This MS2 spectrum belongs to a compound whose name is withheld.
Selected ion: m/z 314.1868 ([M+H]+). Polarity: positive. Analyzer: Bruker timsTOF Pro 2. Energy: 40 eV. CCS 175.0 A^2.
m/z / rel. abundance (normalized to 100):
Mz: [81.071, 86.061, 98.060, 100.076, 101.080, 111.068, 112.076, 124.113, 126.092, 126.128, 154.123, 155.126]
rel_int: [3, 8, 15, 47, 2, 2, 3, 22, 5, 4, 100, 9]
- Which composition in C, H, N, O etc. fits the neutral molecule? C18H23N3O2
- Proposed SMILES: c1ccc(-c2noc(CCN3CCOCC3CC3CC3)n2)cc1
